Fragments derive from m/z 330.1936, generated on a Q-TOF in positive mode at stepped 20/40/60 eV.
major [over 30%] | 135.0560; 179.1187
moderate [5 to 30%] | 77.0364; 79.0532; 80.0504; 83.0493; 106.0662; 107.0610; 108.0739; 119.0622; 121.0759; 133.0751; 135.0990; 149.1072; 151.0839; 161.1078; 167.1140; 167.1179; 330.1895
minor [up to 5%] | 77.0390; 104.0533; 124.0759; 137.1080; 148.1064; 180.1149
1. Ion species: [M+H]+
2. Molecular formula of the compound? C17H23N5O2
3. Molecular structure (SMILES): CCn1cc(C2OCCC2CNC(=O)c2cnc(C)nc2C)cn1
